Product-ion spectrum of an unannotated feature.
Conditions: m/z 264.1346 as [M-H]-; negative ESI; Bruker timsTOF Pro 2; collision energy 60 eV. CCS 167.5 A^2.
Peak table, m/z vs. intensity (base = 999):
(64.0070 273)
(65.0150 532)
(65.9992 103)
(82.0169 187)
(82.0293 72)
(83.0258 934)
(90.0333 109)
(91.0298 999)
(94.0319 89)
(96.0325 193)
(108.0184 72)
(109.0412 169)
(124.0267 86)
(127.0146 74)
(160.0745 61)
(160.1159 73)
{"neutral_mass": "265.1426", "precursor_ion": "C13H18N3O3-", "formula": "C13H19N3O3", "rdbe": "6", "groups": "amide, morpholine, pyrazole", "smiles": "O=C(c1cc(=O)[nH][nH]1)N1CCOC2(CCCCC2)C1"}
